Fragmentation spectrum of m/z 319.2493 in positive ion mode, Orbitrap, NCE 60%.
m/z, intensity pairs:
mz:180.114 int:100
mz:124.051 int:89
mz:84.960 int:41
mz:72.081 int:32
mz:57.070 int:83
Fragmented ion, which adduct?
[M+H]+
Which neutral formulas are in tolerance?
C18H30N4O (+0.2 ppm), C18H38S2 (+1.7 ppm), C15H31FN4O2 (-3.4 ppm), C17H34O5 (+4.4 ppm)
Formula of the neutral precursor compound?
C18H30N4O
Major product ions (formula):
124.051 C5H6N3O+; 72.081 C4H10N+; 57.070 C4H9+
Structure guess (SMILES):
C1N(C(=O)Nc2cc(C(C)(C)C)nn2C)CCC(C)C12CCC2
